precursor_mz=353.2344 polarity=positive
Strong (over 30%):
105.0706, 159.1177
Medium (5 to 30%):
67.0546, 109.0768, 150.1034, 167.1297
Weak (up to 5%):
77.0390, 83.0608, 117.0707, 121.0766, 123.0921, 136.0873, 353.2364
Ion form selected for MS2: [M+H]+
Give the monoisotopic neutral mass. 352.2263
Which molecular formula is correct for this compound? C21H28N4O
Fragment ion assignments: 159.1177 C12H15+, 150.1034 C8H12N3+, 105.0706 C8H9+
Please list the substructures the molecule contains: amide; primary amine; benzene ring; pyrrolidine; imidazole
Inferred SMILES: Cc1ccccc1C1(C(=O)N2CC(N)C(c3cn(C)cn3)C2)CCCC1
Which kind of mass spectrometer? Bruker timsTOF Pro 2
Which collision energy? 40 eV
CCS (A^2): 186.4
